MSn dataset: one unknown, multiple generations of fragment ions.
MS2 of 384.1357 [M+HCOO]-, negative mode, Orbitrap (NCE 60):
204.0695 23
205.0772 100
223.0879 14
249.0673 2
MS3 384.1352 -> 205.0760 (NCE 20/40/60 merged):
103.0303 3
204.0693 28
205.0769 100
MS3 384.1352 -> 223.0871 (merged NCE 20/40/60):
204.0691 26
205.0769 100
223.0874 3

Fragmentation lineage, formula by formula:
C23H18N3O3- -(C9H9NO3)-> C14H9N2-
Q: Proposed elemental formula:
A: C22H17N3O
Q: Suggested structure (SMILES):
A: Cc1cccc(NC(=O)c2cc(-c3ccncc3)nc3ccccc23)c1
